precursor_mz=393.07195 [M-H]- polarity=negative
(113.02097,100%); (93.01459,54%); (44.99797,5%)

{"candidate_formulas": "C14H21ClFN4O2PS (-0.8 ppm), C18H16F2N2O4S (-1.7 ppm), C9H15F5N8S2 (+2.8 ppm), C14H20Cl2N4O5 (-4.7 ppm); 105 CHNOPSFCl formulas within 5 ppm", "formula": "C18H16F2N2O4S", "smiles": "COC(=O)c1c(NC(=O)c2c(F)cccc2F)sc2c1CCN(C(C)=O)C2", "instrument": "Orbitrap ID-X", "collision_energy": "NCE 60%"}
